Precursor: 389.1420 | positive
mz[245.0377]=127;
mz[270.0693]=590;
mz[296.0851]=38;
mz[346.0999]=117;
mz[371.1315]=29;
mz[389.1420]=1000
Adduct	[M+H]+
Formula	C22H20N4OS
Precursor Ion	C22H21N4OS+
Fragments	346.0999 C20H16N3OS+, 296.0851 C16H14N3OS+, 270.0693 C14H12N3OS+
Groups	amide; aniline nitrogen; benzene ring; indole; piperazine; thiazole
Smiles	O=C(c1csc(-c2cc3ccccc3[nH]2)n1)N1CCN(c2ccccc2)CC1
Instrument	Orbitrap ID-X
Collision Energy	20% (normalized)
